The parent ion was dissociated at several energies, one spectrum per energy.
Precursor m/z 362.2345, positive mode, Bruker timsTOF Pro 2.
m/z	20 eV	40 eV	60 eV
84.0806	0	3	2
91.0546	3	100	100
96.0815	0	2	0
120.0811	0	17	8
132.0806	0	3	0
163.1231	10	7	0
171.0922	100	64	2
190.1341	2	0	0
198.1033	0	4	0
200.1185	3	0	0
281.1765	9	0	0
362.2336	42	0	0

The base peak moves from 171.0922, C11H11N2+, at the lowest energy to 91.0546, C7H7+, at the highest.
Q: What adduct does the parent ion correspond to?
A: [M+H]+
Q: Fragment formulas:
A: 171.0922 C11H11N2+; 120.0811 C8H10N+; 91.0546 C7H7+
Q: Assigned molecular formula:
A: C22H27N5
Q: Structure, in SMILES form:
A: CN1CCC(CNCc2cnn(Cc3ccccc3)c2)C1c1cccnc1
